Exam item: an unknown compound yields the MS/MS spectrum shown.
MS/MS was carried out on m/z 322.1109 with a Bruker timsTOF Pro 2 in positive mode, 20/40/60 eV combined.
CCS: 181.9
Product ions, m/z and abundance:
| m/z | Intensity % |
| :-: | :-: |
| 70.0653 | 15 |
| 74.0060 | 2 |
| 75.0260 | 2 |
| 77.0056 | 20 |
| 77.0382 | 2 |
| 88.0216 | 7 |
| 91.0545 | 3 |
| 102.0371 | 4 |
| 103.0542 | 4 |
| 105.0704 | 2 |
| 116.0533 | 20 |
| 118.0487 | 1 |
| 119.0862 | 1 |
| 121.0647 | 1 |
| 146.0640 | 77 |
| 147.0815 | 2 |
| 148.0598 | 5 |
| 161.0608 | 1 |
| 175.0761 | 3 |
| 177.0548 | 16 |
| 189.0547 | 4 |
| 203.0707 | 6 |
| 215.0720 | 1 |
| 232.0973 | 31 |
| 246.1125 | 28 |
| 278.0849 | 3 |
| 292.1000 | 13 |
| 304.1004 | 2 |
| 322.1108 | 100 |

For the [M+H]+ case the neutral comes to 322.1109 - 1.0073 = 321.1036 Da.
10 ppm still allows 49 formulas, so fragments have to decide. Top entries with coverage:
C16H19NO4S +0.4 ppm, 96%
C9H19N7O2S2 -1.7 ppm, 97%
C11H20ClN5O2S +3.1 ppm, 98%
C16H19NO4S or C11H20ClN5O2S? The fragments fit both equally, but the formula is C16H19NO4S (+0.4 ppm, RDBE 8).
How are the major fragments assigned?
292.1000 C15H18NO3S+, loss of formaldehyde (CH2O)
246.1125 C14H16NO3+, loss of C2H4OS
232.0973 C13H14NO3+, loss of C3H6OS
177.0548 C10H9O3+, loss of C6H11NOS
146.0640 C6H12NOS+, loss of C10H8O3
116.0533 C5H10NS+, loss of C11H10O4
88.0216 C3H6NS+, loss of C13H14O4
77.0056 C2H5OS+, loss of C14H15NO3
70.0653 C4H8N+, loss of C12H12O4S
Output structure Cc1cc(=O)oc2cc(OCCN3CCS(=O)CC3)ccc12, formula C16H19NO4S.
